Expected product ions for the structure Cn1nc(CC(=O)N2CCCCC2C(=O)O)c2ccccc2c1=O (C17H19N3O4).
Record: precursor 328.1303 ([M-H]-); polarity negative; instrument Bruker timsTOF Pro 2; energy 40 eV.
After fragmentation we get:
128.0719; I=100
184.0275; I=16
199.0506; I=26
